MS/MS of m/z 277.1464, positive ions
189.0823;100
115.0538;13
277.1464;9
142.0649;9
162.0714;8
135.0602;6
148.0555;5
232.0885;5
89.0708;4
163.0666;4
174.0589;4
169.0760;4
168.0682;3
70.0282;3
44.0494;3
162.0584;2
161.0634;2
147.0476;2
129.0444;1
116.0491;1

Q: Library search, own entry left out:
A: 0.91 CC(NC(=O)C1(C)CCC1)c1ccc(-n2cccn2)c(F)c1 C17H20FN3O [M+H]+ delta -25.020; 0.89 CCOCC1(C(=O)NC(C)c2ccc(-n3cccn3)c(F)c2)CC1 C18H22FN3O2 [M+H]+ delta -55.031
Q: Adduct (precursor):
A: [M+H]+
Q: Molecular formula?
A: C14H17FN4O
Q: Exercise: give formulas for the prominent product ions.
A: 232.0885 C12H11FN3O+; 189.0823 C11H10FN2+; 163.0666 C9H8FN2+; 148.0555 C9H7FN+; 89.0708 C3H9N2O+
Q: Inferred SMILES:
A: CCNC(=O)NC(C)c1ccc(-n2cccn2)c(F)c1
Q: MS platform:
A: Orbitrap ID-X
Q: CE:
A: merged NCE 15/20/60
